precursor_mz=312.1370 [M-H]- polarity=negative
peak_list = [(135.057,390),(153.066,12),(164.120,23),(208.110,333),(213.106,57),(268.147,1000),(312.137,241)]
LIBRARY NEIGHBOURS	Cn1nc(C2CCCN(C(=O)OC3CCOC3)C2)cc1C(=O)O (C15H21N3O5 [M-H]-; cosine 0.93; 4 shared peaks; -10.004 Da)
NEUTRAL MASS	313.1438
FORMULA	C14H20FN3O4
FRAGMENTS	268.147 C13H19FN3O2-; 135.057 C7H7N2O-
SMILES	Cn1nc(C2CCCN(C(=O)OCCCF)C2)cc1C(=O)O
NAME	3-{1-[(3-fluoropropoxy)carbonyl]piperidin-3-yl}-1-methyl-1H-pyrazole-5-carboxylic acid
INSTRUMENT	Bruker timsTOF Pro 2
COLLISION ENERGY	20/40 eV combined
CCS	173.3
